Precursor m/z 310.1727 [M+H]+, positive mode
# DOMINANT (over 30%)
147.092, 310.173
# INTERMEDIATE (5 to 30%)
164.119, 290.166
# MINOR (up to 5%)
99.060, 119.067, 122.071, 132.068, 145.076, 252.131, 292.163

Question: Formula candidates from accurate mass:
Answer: C16H21F2N3O (+0.5 ppm), C11H19N9O2 (-2.4 ppm), C11H24FN5O2S (+6.3 ppm); 19 CHNOPSFCl formulas within 10 ppm
Question: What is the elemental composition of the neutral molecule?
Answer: C16H21F2N3O
Question: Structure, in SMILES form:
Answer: Cc1ccnc(C(NC(=O)C2CCC(F)(F)CC2)C2CC2)n1
Question: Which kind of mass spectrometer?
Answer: Bruker timsTOF Pro 2
Question: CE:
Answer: 20 eV
Question: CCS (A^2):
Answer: 174.5
